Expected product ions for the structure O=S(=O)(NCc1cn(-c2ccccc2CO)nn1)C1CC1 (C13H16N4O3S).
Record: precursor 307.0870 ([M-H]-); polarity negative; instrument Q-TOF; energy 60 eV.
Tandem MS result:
m/z 78.974,232 / 79.981,999 / 116.049,187 / 116.051,153 / 120.012,83 / 144.045,135.
Ion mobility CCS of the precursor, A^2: 169.4
